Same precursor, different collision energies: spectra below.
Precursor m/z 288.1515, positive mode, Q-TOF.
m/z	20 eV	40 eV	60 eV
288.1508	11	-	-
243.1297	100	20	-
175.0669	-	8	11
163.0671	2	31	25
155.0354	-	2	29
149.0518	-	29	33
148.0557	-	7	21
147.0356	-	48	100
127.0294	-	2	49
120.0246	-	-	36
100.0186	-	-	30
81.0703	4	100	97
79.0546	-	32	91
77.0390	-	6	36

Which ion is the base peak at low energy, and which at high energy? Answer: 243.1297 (C15H16FN2+) and 147.0356 (C8H4FN2+), respectively.
1. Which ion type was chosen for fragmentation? [M+H]+
2. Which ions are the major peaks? 243.1297 C15H16FN2+, 175.0669 C10H8FN2+, 163.0671 C9H8FN2+, 149.0518 C8H6FN2+, 147.0356 C8H4FN2+, 127.0294 C8H3N2+, 120.0246 C7H3FN+, 100.0186 C7H2N+
3. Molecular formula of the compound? C16H18FN3O
4. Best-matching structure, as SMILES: N#Cc1c(F)cccc1N1C(C(N)=O)CC2CCCCC21
